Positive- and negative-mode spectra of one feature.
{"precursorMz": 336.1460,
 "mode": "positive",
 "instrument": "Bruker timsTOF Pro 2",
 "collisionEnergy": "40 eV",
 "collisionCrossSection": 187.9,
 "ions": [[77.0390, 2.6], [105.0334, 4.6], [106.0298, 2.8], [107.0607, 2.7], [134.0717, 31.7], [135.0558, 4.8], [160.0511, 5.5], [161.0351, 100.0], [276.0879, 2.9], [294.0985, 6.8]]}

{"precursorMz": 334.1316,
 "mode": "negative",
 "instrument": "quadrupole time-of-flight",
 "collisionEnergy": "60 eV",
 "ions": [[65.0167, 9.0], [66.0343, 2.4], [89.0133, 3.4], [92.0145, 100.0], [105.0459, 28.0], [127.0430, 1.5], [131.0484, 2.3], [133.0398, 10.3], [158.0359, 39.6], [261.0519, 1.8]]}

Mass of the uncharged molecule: 335.1387 from 336.1460 as [M+H]+, 335.1389 from 334.1316 as [M-H]-.
Formula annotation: C18H17N5O2
Which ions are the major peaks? from the [M+H]+ precursor, 294.0985 C15H12N5O2+; 161.0351 C8H5N2O2+; 160.0511 C8H6N3O+; 135.0558 C7H7N2O+; 134.0717 C7H8N3+
Structure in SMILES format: CC(C)n1cc2ccc(NC(=O)c3cc(-c4ccco4)[nH]n3)cc2n1
